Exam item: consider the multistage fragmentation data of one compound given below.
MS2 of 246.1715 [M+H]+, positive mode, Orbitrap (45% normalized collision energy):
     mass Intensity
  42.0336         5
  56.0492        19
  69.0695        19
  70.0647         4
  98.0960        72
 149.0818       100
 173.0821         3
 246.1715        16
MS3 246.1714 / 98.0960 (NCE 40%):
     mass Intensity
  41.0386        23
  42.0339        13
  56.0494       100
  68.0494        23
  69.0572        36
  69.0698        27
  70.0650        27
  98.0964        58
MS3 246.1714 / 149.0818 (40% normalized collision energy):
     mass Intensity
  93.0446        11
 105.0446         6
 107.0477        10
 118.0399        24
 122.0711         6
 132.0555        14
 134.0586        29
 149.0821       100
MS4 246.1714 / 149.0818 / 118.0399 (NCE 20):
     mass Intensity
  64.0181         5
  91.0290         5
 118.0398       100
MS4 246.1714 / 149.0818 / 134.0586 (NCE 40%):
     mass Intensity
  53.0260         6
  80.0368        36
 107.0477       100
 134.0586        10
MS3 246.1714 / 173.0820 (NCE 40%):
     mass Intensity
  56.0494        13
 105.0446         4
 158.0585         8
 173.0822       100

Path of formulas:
C13H20N5+, minus C7H8N4 gives C6H12N+
C13H20N5+, minus C6H11N gives C7H9N4+, minus CH5N gives C6H4N3+
C13H20N5+, minus C6H11N gives C7H9N4+, minus CH3 gives C6H6N4+
C13H20N5+, minus C4H11N gives C9H9N4+
{"formula": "C13H19N5", "smiles": "CC1CCNCC1N(C)c1ncnc2[nH]ccc12"}
